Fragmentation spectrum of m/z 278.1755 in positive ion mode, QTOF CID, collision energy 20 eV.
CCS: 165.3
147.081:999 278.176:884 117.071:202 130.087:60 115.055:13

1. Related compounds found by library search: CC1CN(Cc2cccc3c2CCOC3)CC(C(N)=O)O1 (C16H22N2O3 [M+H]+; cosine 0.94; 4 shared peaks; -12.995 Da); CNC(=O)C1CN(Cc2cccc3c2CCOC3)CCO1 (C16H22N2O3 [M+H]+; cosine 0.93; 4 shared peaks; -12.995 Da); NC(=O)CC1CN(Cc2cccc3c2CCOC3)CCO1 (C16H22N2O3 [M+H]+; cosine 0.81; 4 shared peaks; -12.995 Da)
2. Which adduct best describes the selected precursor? [M+H]+
3. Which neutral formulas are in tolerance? C16H23NO3 (+1.6 ppm), C10H24N5O2P (+5.3 ppm), C9H20FN7O2 (+7.1 ppm); 8 CHNOPSFCl formulas within 10 ppm
4. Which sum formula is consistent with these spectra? C16H23NO3
5. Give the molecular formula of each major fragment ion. 147.081 C10H11O+, 130.087 C6H12NO2+, 117.071 C9H9+
6. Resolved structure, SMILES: C1COCc2cccc(CN3CC(CO)OCC3C)c21
